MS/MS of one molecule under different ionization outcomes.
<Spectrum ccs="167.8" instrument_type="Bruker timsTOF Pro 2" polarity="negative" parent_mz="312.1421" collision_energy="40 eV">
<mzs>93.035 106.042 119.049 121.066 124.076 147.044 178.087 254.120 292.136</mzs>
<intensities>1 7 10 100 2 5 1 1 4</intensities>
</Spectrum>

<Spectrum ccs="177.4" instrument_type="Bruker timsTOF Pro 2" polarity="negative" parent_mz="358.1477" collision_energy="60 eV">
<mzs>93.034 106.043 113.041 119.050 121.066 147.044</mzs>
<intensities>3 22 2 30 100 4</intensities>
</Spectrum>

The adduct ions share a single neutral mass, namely 313.1494 from 312.1421 as [M-H]-, 313.1495 from 358.1477 as [M+HCOO]-.
Q: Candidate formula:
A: C16H21F2NO3
Q: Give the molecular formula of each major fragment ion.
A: from the [M-H]- precursor, 292.136 C16H19FNO3-, 147.044 C9H7O2-, 121.066 C8H9O-, 119.049 C8H7O-, 106.042 C7H6O-
Q: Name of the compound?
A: N-[(4,4-difluoro-1-hydroxycyclohexyl)methyl]-2-(3-hydroxyphenyl)propanamide
Q: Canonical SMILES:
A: CC(C(=O)NCC1(O)CCC(F)(F)CC1)c1cccc(O)c1
